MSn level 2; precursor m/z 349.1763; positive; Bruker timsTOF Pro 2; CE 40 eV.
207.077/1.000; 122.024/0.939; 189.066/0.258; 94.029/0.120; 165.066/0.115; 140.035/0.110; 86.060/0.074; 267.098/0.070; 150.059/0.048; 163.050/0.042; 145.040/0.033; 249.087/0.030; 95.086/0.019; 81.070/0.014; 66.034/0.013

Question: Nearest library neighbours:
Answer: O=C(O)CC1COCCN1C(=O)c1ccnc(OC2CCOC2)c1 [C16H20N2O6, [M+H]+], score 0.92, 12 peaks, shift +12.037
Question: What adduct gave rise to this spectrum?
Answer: [M+H]+
Question: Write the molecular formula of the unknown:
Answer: C18H24N2O5
Question: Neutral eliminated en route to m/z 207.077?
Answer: C8H14O2
Question: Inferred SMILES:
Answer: O=C(O)CC1COCCN1C(=O)c1ccnc(OC2CCCCC2)c1
